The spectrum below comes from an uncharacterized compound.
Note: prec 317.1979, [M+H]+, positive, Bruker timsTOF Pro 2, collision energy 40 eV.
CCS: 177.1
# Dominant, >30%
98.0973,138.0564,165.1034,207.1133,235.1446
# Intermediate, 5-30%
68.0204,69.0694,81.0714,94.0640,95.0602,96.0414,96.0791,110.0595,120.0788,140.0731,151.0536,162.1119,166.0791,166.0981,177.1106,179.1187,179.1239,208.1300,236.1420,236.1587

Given [M+H]+, one obtains M = 317.1979 - 1.0073 = 316.1906 Da.
Elemental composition C17H24N4O2 (+2.2 ppm, RDBE 8), picked from 18 formulas within 10 ppm.
Assign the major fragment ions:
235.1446 C13H19N2O2+, loss of C4H6N2
207.1133 C11H15N2O2+, loss of C6H10N2
165.1034 C9H13N2O+, loss of C8H12N2O
138.0564 C7H8NO2+, loss of C10H17N3
110.0595 C6H8NO+, loss of C11H17N3O
98.0973 C6H12N+, loss of C11H13N3O2
95.0602 C5H7N2+, loss of C12H18N2O2
94.0640 C6H8N+, loss of C11H17N3O2
69.0694 C5H9+, loss of C12H16N4O2
The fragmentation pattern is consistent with O=C(c1c(CC)noc1C)N1CCCCC1Cn1cc(C)cn1, formula C17H24N4O2.
